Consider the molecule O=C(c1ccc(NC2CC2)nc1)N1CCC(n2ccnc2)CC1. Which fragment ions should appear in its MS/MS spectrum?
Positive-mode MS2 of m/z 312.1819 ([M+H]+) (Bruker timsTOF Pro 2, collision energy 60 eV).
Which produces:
big peaks: 78.0338 [C5H4N+] / 106.0657 [C7H8N+] / 118.0531 [C7H6N2+] / 133.0765 [C8H9N2+] / 161.0715 [C9H9N2O+] | mid-size peaks: 77.0385 / 79.0539 / 92.0497 [C6H6N+] / 93.0445 [C5H5N2+] / 116.0499 [C8H6N+] / 117.0450 [C7H5N2+] / 121.0395 [C6H5N2O+] / 131.0601 [C8H7N2+] / 132.0684 [C8H8N2+] / 134.0603 | small peaks: 66.0335 [C4H4N+] / 80.0495 [C5H6N+] / 104.0500 [C7H6N+] / 105.0450 [C6H5N2+] / 107.0601 [C6H7N2+]
Ion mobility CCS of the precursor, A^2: 185.1
